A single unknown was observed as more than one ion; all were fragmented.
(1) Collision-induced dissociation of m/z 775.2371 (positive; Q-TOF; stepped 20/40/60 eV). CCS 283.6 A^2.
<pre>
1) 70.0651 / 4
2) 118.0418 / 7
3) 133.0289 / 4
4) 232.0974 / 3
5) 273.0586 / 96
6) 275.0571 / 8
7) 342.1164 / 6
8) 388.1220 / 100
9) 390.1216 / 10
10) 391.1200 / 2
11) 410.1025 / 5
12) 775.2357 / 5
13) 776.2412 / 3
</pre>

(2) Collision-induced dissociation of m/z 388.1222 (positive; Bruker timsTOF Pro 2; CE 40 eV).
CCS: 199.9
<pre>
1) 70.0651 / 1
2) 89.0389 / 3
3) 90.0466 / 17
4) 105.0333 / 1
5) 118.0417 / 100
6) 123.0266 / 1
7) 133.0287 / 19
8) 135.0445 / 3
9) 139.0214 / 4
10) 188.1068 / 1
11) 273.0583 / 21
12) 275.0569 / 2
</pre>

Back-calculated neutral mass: 387.1149 from 775.2371 as [2M+H]+; 387.1149 from 388.1222 as [M+H]+.
- Determine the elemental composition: C20H21NO5S
- Main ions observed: from the [2M+H]+ precursor, 388.1220 C20H22NO5S+; 342.1164 C19H20NO3S+; 273.0586 C15H13O3S+; 118.0418 C8H6O+; 70.0651 C4H8N+
- Give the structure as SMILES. O=C(c1ccc(CS(=O)(=O)c2ccc(C)cc2)cc1)N1CCCC1C(=O)O
